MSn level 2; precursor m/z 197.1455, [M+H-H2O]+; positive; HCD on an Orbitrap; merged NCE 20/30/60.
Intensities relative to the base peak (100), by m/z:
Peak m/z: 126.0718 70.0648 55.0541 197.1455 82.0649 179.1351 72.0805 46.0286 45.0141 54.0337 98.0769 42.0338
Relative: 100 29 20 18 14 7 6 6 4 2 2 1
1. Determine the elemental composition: C9H19BN2O3
2. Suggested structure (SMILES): C(N)(C(=O)N1CCCC1B(O)O)C(C)C
3. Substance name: Talabostat
